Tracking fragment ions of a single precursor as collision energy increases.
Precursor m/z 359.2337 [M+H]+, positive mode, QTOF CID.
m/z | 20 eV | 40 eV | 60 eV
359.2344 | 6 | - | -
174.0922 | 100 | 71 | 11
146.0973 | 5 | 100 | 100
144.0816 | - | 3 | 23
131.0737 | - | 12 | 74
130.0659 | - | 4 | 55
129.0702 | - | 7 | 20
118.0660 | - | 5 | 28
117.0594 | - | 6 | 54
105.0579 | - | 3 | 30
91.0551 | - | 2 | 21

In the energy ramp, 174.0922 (C11H12NO+) starts as the base peak and 146.0973 (C10H12N+) ends as it.
FRAGMENTS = 174.0922 C11H12NO+; 146.0973 C10H12N+; 144.0816 C10H10N+; 131.0737 C9H9N+; 130.0659 C9H8N+; 129.0702 C10H9+; 118.0660 C8H8N+; 117.0594 C8H7N+
FORMULA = C21H30N2O3
SMILES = CCOC1CC(NC(=O)c2cc(C3CC3)[nH]c2C2CC2)C12CCOCC2
NAME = 2,5-dicyclopropyl-N-[(1R,3R)-3-ethoxy-7-oxaspiro[3.5]nonan-1-yl]-1H-pyrrole-3-carboxamide
